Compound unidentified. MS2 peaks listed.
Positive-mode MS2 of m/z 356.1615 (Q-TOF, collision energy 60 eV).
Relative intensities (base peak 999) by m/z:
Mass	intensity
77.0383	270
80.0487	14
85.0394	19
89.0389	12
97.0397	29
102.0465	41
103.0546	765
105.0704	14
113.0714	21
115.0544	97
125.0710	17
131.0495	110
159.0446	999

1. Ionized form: [M+H]+
2. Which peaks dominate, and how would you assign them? 159.0446 C10H7O2+, 131.0495 C9H7O+, 115.0544 C9H7+, 103.0546 C8H7+, 102.0465 C8H6+, 77.0383 C6H5+
3. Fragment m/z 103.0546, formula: C8H7+
4. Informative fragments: 77.0383 = phenyl
5. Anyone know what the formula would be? C19H21N3O4
6. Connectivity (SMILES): CCn1cc(OC2COCC2NC(=O)c2oc3ccccc3c2C)cn1
